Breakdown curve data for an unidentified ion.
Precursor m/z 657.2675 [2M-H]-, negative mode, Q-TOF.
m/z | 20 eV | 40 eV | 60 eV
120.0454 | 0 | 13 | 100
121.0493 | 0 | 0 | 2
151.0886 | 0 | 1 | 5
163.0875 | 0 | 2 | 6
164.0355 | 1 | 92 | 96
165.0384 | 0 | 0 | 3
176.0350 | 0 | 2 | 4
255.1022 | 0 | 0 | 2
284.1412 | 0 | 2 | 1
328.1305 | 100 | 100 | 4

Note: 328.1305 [C17H18N3O4-] is the top peak at low CE, replaced by 120.0454 [C7H6NO-] once the energy is high.
Question: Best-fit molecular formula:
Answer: C17H19N3O4
Question: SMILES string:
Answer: CCc1n[nH]c(=O)c(CNC(=O)c2cccc(C(=O)O)c2)c1CC
